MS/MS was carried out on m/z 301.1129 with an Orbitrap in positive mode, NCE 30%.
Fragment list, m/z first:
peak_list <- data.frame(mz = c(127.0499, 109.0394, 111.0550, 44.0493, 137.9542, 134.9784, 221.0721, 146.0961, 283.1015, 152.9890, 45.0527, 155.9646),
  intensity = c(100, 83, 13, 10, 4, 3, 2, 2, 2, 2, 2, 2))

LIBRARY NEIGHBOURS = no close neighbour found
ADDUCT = [M+H]+
CANDIDATE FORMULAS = C7H18ClFN8S (+2.8 ppm), C15H22ClO2P (+3.4 ppm), C15H16N4OS (+3.8 ppm); 21 CHNOPSFCl formulas within 5 ppm
FORMULA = C15H16N4OS
FRAGMENTS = 111.0550 C5H7N2O+; 109.0394 C5H5N2O+
GROUPS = amide; nitrile; thiophene; pyrazole
SMILES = n1c(C(=O)Nc2sc3c(c2C#N)CCC(C)C3)ccn1C
NAME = N-(3-cyano-6-methyl-4,5,6,7-tetrahydro-1-benzothiophen-2-yl)-1-methyl-1H-pyrazole-3-carboxamide
